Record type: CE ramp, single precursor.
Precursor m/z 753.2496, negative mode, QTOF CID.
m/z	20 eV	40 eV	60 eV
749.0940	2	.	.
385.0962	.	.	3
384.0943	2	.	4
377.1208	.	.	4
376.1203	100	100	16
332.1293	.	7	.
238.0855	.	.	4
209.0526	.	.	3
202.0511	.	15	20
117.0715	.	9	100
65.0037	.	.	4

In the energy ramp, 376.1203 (C22H18NO5-) starts as the base peak and 117.0715 (C9H9-) ends as it.
Precursor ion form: [2M-H]-
Which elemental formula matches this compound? C22H19NO5
Connectivity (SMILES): O=C(O)C1CN(C(=O)c2ccc(Oc3ccccc3)o2)CC1c1ccccc1
State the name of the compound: (3S,4R)-1-(5-phenoxyfuran-2-carbonyl)-4-phenylpyrrolidine-3-carboxylic acid
